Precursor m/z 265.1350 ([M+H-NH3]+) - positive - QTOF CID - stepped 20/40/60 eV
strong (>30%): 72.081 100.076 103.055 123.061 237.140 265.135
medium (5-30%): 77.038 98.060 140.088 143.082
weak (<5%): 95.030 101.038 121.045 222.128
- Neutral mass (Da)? 281.1540
- Determine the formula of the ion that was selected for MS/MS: C14H18FN2O2+
- Parent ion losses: CO (carbon monoxide) to 237.140
- what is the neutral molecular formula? C14H20FN3O2
- Sum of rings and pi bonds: 6
- Canonical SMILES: CC(C)(CNC(=O)NCCc1cccc(F)c1)C(N)=O
